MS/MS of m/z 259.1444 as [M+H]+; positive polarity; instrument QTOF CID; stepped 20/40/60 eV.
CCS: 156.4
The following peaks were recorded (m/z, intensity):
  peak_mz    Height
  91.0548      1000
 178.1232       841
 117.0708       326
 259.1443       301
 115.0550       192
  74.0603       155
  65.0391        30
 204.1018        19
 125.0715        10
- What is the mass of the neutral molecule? 258.1368
- Precursor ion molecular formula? C15H19N2O2+
- Major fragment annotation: 178.1232 C11H16NO+, 117.0708 C9H9+, 115.0550 C9H7+, 91.0548 C7H7+, 74.0603 C3H8NO+, 65.0391 C5H5+
- Calculated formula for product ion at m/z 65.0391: C5H5+
- Neutral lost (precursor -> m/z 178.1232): C4H3NO
- Which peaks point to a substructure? 91.0548 = benzyl/tropylium
- Empirical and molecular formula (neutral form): C15H18N2O2
- How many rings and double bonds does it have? 8
- Please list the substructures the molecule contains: urea; benzene ring; morpholine; alkyne
- Connectivity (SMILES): C#CCNC(=O)N1CCOC(Cc2ccccc2)C1
